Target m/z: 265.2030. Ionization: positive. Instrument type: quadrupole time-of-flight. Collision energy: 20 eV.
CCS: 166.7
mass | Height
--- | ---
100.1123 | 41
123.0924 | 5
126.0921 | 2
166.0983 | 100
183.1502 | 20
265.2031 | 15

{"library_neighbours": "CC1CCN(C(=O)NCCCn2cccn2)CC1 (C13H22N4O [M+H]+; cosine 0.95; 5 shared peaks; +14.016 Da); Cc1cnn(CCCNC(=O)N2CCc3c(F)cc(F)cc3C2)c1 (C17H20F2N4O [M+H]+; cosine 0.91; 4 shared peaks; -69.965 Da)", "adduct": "[M+H]+", "formula": "C14H24N4O", "fragments": "183.1502 C10H19N2O+; 166.0983 C8H12N3O+; 100.1123 C6H14N+", "smiles": "Cc1cnn(CCCNC(=O)N2CCC(C)(C)C2)c1", "name": "3,3-dimethyl-N-[3-(4-methyl-1H-pyrazol-1-yl)propyl]pyrrolidine-1-carboxamide"}
